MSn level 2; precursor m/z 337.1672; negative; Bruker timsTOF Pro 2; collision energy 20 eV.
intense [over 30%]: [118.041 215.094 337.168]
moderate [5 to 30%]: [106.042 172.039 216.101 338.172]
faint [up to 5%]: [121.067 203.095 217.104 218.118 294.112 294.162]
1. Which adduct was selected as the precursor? [M-H]-
2. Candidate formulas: C19H22N4O2 (+0.6 ppm), C15H30O6S (-5.4 ppm), C14H28FN2O4P (-7.7 ppm); 37 CHNOPSFCl formulas within 10 ppm
3. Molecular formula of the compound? C19H22N4O2
4. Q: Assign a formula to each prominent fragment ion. 218.118 C13H16NO2-; 215.094 C11H11N4O-; 118.041 C6H4N3-
5. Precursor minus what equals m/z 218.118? C6H5N3
6. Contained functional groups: amide, methoxy, benzene ring, pyridine
7. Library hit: 2-(4-methoxyphenyl)-N-(2-methyl-1-{[1,2,4]triazolo[4,3-a]pyridin-3-yl}propyl)acetamide
8. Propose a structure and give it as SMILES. COc1ccc(CC(=O)NC(c2nnc3ccccn23)C(C)C)cc1
